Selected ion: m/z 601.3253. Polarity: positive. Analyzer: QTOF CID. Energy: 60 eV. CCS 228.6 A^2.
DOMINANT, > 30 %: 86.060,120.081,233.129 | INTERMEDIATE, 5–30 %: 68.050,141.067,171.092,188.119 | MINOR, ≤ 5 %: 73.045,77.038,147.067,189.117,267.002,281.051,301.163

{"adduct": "[2M+H]+", "formula": "C16H20N4O2", "smiles": "C(c1ccc(CNC(=O)C2CC(O)CN2)cc1)n1cccn1"}
